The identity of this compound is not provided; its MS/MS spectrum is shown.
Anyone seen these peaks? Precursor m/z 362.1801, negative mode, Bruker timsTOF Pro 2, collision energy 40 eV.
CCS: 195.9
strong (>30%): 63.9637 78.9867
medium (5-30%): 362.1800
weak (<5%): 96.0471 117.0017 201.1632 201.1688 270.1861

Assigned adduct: [M-H]-. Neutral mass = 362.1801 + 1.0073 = 363.1874 Da.
formula_candidates=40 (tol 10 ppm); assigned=C20H29NO3S; error=+1.5 ppm; rdbe=7
Product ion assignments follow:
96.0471 C5H6NO-, loss of C15H22O2S
78.9867 CH3O2S-, loss of C19H25NO
63.9637 O2S-, loss of C20H28NO
The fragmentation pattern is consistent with CC(C)(C)c1ccc(C2(C(=O)NC3CCS(=O)(=O)C3)CCCC2)cc1, formula C20H29NO3S.
FYI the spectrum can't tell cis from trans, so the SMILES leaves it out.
